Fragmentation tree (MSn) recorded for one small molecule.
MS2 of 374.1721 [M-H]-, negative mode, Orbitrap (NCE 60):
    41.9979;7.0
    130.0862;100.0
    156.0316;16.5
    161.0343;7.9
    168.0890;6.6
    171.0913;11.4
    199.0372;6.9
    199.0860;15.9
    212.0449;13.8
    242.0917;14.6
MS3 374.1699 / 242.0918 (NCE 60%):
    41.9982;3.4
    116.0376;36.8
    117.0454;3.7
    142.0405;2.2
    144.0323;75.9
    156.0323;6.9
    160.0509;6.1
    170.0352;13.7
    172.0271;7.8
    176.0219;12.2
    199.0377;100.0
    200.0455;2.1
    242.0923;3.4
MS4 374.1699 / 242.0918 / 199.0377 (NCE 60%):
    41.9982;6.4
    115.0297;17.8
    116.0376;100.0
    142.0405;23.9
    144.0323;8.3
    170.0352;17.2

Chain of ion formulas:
C19H24N3O5-, minus C6H12O3 gives C13H12N3O2-, minus C3H7 gives C10H5N3O2-
Which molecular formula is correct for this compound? C19H25N3O5. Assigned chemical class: Organic acids and derivatives / Carboxylic acids and derivatives. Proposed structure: C(C(=O)NC(C(=O)O)C(C)CC)(C(C)C)n1c(=O)[nH]c2ccccc2c1=O. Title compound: EiM07-17671.
